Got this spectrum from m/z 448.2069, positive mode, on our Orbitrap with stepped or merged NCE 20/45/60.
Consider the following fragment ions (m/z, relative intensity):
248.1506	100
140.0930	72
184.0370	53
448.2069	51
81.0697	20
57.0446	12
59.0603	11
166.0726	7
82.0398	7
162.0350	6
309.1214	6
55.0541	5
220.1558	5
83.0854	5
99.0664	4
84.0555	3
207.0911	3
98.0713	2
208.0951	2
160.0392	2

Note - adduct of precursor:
[M+H]+
Formulas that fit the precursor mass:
C21H24F3N7O (+0.4 ppm), C26H26F5N (+2.4 ppm), C28H27F2NO2 (-3.0 ppm); 78 CHNOPSFCl formulas within 5 ppm
Suggest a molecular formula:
C21H24F3N7O
What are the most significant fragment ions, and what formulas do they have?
309.1214 C16H16F3N2O+; 248.1506 C12H18N5O+; 184.0370 C9H5F3N+; 140.0930 C5H10N5+; 81.0697 C6H9+
SMILES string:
CNc1nc(C)nc(NC2CCCC(C(=O)NCc3ccc(C#N)cc3C(F)(F)F)C2)n1
